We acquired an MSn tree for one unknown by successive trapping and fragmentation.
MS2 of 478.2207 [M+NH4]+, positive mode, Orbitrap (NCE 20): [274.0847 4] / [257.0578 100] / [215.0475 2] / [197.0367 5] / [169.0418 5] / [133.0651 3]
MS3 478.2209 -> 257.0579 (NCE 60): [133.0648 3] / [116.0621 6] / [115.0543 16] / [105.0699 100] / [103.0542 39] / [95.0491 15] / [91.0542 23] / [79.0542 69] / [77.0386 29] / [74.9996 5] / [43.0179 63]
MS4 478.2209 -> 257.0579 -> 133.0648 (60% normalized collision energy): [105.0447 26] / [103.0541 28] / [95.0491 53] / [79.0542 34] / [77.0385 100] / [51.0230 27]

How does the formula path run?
C22H37ClNO8+ -(C10H23NO4)-> C12H14ClO4+ -(C3H5ClO3)-> C9H9O+
Elemental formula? C22H33ClO8. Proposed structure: CC(C)CC(=O)OC1OC=C(COC(=O)CC(C)C)C2CC(OC(C)=O)C(O)(CCl)C12. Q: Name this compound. Chlorovaltrate K.
